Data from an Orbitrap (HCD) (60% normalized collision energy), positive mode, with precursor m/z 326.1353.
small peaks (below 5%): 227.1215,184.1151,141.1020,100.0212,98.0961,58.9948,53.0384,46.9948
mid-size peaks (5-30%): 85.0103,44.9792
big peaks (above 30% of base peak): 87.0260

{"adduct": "[M+H]+", "formula": "C15H23N3OS2", "smiles": "O=C(NCC1CCN(C2CCSC2)CC1)Nc1cccs1"}
